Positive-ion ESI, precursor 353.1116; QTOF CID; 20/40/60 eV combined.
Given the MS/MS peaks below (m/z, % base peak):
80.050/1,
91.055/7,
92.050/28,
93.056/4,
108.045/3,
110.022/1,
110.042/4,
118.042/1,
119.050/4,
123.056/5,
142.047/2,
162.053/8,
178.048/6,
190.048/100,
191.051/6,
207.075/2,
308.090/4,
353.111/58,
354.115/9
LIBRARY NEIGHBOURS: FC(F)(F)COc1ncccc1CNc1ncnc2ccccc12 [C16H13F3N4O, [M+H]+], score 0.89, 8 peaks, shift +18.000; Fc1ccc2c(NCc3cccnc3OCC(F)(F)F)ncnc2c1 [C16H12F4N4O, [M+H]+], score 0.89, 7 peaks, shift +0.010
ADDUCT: [M+H]+
NEUTRAL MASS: 352.1035
FORMULA: C17H15F3N2O3
FRAGMENTS: 190.048 C8H7F3NO+, 178.048 C7H7F3NO+, 162.053 C7H7F3N+, 119.050 C8H7O+
SMILES: O=C(NCc1cccnc1OCC(F)(F)F)C1Cc2ccccc2O1
NAME: N-{[2-(2,2,2-trifluoroethoxy)pyridin-3-yl]methyl}-2,3-dihydro-1-benzofuran-2-carboxamide
